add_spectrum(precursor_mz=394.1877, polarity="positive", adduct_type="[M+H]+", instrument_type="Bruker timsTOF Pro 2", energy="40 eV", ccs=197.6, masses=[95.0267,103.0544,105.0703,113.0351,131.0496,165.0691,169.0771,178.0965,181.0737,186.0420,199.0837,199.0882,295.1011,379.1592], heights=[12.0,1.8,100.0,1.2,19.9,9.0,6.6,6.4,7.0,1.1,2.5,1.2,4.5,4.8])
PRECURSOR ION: C21H24N5O3+
FRAGMENTS: 178.0965 C9H12N3O+; 169.0771 C11H9N2+; 105.0703 C8H9+
FORMULA: C21H23N5O3
SMILES: c1nn(C2CCN(C(=O)c3ccnn3CCc3ccccc3)CC2)cc1C(=O)O
